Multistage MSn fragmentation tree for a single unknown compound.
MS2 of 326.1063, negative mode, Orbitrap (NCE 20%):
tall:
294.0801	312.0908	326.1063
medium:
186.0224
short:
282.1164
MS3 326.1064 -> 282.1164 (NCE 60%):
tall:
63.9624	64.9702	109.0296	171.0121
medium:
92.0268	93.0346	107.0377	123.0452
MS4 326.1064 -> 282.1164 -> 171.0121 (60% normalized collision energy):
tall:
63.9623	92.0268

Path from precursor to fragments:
C15H20NO5S- -(CO2)-> C14H20NO3S- -(C7H13N)-> C7H7O3S-
- Fragmented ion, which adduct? [M-H]-
- Composition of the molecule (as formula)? C15H21NO5S
- Predicted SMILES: C(CC1CCN(S(=O)(=O)c2cccc(OC)c2)CC1)C(=O)O
